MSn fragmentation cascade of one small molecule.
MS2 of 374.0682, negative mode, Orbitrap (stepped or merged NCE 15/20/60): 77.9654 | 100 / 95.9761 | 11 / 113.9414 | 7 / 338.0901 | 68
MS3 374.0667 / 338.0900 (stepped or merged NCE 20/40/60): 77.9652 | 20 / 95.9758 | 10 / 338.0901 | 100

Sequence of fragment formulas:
C12H21ClNO8S-, minus ClH gives C12H20NO8S-
ADDUCT: [M+Cl]-
FORMULA: C12H21NO8S
SMILES: CC1(C)OC2COC3(COS(N)(=O)=O)OC(C)(C)OC3C2O1
NAME: topiramate
